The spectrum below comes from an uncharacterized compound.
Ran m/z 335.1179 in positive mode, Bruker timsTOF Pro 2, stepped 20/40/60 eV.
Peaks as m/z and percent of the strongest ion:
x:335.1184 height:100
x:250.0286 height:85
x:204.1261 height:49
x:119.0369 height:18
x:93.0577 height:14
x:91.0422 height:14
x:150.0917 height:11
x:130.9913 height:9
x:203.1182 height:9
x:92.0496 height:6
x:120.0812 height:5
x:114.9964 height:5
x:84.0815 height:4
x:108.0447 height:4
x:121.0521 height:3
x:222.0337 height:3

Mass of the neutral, [M+H]+ basis: 335.1179 - 1.0073 = 334.1106 Da
Mass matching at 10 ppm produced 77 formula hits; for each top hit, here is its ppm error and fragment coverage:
C13H12F2N8O +1.2 ppm, 72%
C15H18N4O3S +2.0 ppm, 97%
C14H20ClFN2O4 +3.2 ppm, 93%
C13H20FN2O5P +3.7 ppm, 91%
C10H25Cl2N4O2P +4.2 ppm, 80%
Preferred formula C15H18N4O3S -- +2.0 ppm, RDBE 9, strongest fragment support.
Product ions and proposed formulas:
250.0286 C10H8N3O3S+, loss of piperidine (C5H11N)
204.1261 C12H16N2O+, loss of C3H3N2O2S
130.9913 C3H3N2O2S+, loss of C12H16N2O
93.0577 C6H7N+, loss of C9H12N3O3S
91.0422 C6H5N+, loss of C9H14N3O3S
Which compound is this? N-[3-(piperidine-1-carbonyl)phenyl]-1H-pyrazole-4-sulfonamide, C15H18N4O3S, SMILES O=C(c1cccc(NS(=O)(=O)c2cn[nH]c2)c1)N1CCCCC1.
